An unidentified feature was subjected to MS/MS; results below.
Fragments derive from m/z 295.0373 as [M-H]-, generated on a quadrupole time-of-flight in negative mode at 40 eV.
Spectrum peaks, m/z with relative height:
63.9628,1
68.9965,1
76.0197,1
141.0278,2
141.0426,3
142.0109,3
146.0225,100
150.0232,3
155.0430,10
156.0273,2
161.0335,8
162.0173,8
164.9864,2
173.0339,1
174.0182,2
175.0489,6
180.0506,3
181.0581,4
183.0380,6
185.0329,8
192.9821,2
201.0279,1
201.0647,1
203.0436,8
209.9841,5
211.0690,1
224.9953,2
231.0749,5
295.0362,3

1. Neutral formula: C10H11F3N2O3S
2. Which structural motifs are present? sulfonamide, pyridine, trifluoromethyl
3. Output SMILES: O=S(=O)(NC1CCOC1)c1ccc(C(F)(F)F)nc1
